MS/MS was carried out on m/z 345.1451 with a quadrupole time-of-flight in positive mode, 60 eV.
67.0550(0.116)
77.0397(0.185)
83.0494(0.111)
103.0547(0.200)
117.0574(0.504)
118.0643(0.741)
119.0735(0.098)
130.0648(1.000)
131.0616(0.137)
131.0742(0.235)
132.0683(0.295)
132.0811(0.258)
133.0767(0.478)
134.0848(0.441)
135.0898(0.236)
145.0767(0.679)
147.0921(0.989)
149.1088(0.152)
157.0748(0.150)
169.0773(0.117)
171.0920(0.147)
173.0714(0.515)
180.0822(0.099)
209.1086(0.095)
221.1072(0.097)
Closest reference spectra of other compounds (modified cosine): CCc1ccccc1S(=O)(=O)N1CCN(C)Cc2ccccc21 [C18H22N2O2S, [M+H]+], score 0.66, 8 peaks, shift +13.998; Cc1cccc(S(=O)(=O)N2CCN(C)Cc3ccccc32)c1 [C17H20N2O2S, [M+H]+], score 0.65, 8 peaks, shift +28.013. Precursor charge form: [M+H]+. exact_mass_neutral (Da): 344.1372. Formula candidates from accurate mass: C13H23F3N2O3S (-0.9 ppm), C18H20N2O5 (+1.7 ppm), C10H25ClN6O3S (-5.6 ppm), C12H29N2O3PS2 (+6.1 ppm), C10H23Cl2FN8 (-8.3 ppm); 70 CHNOPSFCl formulas within 10 ppm. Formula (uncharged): C18H20N2O5. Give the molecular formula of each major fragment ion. 147.0921 C9H11N2+, 130.0648 C9H8N+, 118.0643 C8H8N+. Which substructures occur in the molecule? carboxylic acid, amide, methoxy, benzene ring. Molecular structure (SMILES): COCC(=O)N1CCc2c(NC(=O)C3(C(=O)O)CC=CC3)cccc21.
